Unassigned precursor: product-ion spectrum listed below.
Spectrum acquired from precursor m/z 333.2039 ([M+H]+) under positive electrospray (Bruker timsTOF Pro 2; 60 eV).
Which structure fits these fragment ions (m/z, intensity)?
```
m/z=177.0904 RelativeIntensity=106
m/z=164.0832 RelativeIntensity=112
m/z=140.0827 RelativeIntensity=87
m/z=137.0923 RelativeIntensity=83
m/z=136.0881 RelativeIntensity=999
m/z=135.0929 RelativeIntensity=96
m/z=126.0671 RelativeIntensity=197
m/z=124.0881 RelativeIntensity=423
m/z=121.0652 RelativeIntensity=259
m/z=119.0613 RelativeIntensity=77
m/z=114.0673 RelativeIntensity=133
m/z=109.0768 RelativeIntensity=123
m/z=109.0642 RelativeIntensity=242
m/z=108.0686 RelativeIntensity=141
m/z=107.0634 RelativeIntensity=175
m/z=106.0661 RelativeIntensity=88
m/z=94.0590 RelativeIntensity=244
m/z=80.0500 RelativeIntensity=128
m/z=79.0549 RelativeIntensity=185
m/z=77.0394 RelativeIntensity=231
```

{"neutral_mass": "332.1961", "precursor_ion": "C16H25N6O2+", "fragments": "136.0881 C7H10N3+; 126.0671 C5H8N3O+; 124.0881 C6H10N3+; 114.0673 C4H8N3O+; 108.0686 C6H8N2+; 80.0500 C5H6N+; 79.0549 C6H7+; 77.0394 C6H5+", "formula": "C16H24N6O2", "rdbe": "8", "groups": "alcohol, aniline nitrogen, pyrimidine", "smiles": "CCc1cc(NCC2CC(c3nn(C)c(=O)n3C)CC2O)ncn1"}
